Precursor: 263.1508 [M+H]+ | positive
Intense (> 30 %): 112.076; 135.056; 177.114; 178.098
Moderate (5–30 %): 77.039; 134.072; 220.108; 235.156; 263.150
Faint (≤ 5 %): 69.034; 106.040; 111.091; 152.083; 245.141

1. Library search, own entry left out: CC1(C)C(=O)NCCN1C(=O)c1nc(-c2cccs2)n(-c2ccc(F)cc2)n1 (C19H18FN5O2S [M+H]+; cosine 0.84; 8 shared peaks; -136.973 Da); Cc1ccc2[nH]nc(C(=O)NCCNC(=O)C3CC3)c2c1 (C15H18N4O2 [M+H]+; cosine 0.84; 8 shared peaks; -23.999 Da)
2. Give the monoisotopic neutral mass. 262.1430
3. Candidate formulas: C13H18N4O2 (+2.1 ppm), C10H19FN4O3 (-2.3 ppm), C11H23N2O3P (-4.2 ppm), C8H19ClN8 (+5.4 ppm); 8 CHNOPSFCl formulas within 10 ppm
4. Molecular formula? C13H18N4O2
5. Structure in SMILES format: CC1(C)C(=O)NCCN1C(=O)c1n[nH]c2c1CCC2
6. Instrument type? Bruker timsTOF Pro 2
7. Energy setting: 20/40/60 eV combined
8. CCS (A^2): 160.8
